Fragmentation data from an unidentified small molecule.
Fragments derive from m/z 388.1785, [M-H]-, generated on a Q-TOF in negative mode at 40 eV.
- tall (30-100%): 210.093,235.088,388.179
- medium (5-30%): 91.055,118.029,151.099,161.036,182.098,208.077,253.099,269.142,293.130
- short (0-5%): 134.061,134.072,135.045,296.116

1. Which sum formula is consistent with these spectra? C22H23N5O2
2. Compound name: N-{2-methyl-5H,6H,7H,8H-[1,2,4]triazolo[1,5-a]pyridin-6-yl}-2-(3-methylbenzamido)benzamide
3. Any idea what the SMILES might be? Cc1cccc(C(=O)Nc2ccccc2C(=O)NC2CCc3nc(C)nn3C2)c1
